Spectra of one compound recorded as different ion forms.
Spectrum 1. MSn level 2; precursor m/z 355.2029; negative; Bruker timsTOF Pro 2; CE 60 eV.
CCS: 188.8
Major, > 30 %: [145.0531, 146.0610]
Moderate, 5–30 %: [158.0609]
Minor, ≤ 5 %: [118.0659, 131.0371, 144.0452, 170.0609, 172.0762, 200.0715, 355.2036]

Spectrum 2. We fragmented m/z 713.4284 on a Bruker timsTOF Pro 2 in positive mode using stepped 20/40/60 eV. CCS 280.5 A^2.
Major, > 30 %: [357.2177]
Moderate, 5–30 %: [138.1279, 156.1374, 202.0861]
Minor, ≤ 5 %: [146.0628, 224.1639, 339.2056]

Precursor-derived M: 356.2102 from 355.2029 as [M-H]-; 356.2106 from 713.4284 as [2M+H]+.
Q: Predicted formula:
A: C21H28N2O3
Q: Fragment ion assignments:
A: from the [2M+H]+ precursor, 357.2177 C21H29N2O3+; 224.1639 C13H22NO2+; 202.0861 C12H12NO2+; 156.1374 C9H18NO+; 138.1279 C9H16N+
Q: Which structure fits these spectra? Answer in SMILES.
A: CC1(C)CN(C(=O)CCCc2ccc3c(c2)CC(=O)N3)C2CCCC2O1
Q: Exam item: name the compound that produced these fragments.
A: 5-{4-[(4aR,7aR)-2,2-dimethyl-octahydrocyclopenta[b][1,4]oxazin-4-yl]-4-oxobutyl}-2,3-dihydro-1H-indol-2-one
